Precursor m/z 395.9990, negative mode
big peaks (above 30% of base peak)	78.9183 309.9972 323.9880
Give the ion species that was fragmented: [M-H]-. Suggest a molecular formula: C18H12BrN3O3. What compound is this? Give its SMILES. CC(=O)ON=C1C(c2c(O)[nH]c3cc(Br)ccc23)=Nc2ccccc21. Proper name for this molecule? BIO-Acetoxime. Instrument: Orbitrap ID-X. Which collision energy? NCE 20/30/60 merged.
